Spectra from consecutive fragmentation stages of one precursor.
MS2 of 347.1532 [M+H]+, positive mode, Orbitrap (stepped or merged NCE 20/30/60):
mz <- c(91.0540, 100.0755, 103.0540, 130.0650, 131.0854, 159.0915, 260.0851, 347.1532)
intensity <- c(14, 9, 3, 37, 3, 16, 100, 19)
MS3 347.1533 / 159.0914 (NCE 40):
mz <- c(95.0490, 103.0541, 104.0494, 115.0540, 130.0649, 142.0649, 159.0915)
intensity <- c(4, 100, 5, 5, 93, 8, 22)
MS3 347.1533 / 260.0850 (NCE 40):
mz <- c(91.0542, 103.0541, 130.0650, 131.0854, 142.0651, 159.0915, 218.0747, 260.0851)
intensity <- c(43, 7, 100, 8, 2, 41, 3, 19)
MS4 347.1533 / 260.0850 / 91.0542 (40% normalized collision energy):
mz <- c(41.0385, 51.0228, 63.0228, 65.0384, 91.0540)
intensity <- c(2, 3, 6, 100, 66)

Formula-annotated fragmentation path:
C17H23N4O2S+, minus C4H9NO gives C13H14N3OS+, minus C6H7N3OS gives C7H7+
{"formula": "C17H22N4O2S", "smiles": "Cn1c(CCc2ccccc2)nnc1SCC(=O)N1CCOCC1", "name": "4-methyl-5-(2-phenylethyl)-4H-1,2,4-triazol-3-yl2-(4-morpholinyl)-2-oxoethylsulfide"}
